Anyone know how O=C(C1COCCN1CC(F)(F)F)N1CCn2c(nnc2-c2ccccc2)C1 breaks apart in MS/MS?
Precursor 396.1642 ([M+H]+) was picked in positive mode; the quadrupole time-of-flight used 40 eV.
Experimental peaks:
strong (>30%): 168.064 [C6H9F3NO+] 201.114
medium (5-30%): 229.109 396.165 [C18H21F3N5O2+] 158.072 140.069 [C5H9F3N+]
weak (<5%): 199.098 138.053 [C5H7F3N+] 112.038 [C3H5F3N+] 104.050 [C4H7FNO+]
